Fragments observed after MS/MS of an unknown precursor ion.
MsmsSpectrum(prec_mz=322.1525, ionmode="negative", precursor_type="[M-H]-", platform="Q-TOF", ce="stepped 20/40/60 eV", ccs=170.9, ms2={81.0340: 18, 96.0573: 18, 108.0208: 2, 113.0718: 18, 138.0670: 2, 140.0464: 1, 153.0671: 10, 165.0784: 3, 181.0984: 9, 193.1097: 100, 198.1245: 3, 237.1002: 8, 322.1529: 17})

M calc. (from [M-H]-): 322.1525 + 1.0073 = 323.1598 Da
26 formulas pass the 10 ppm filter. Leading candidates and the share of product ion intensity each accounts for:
C14H21N5O4 +1.3 ppm, 100%
C12H23F2N5OS +2.0 ppm, 100%
C12H18FN9O -6.4 ppm, 100%
C12H20F3N5O2 +8.9 ppm, 100%
Parsimony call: C14H21N5O4 (+1.3 ppm, RDBE 7) beats C12H18FN9O, which covers the fragments equally but needs more heteroatom kinds.
Assigned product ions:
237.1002 C10H13N4O3-, loss of C4H7NO
193.1097 C9H13N4O-, loss of C5H7NO3
181.0984 C9H13N2O2-, loss of C5H7N3O2
165.0784 C7H9N4O-, loss of C7H11NO3
153.0671 C7H9N2O2-, loss of C7H11N3O2
113.0718 C5H9N2O-, loss of C9H11N3O3
96.0573 C4H6N3-, loss of C10H14N2O4
81.0340 C5H5O-, loss of C9H15N5O3
These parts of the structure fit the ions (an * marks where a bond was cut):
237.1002 *N1CCCC1C(=O)Nc1ccn(CC(=O)O)n1
193.1097 *Cn1ccc(NC(=O)C2CCCN2*)n1
181.0984 *C(=O)C1CCCN1C(=O)NC(C)C
96.0573 *Cn1ccc(N*)n1
Candidate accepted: CC(C)NC(=O)N1CCCC1C(=O)Nc1ccn(CC(=O)O)n1, C14H21N5O4.
Alternative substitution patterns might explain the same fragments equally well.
